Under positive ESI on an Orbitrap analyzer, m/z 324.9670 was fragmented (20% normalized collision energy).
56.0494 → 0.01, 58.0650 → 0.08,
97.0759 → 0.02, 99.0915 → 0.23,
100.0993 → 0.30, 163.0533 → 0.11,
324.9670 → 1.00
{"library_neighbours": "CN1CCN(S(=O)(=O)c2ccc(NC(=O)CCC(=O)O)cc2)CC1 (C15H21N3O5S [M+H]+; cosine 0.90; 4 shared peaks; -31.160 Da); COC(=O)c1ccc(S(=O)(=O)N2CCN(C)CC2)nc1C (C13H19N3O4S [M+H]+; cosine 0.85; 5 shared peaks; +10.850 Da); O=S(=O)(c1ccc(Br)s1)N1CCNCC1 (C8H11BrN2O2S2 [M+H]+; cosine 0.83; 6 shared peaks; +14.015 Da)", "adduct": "[M+H]+", "formula": "C9H13BrN2O2S2", "fragments": "163.0533 C5H11N2O2S+; 100.0993 C5H12N2+; 99.0915 C5H11N2+", "smiles": "CN1CCN(S(=O)(=O)c2ccc(Br)s2)CC1"}
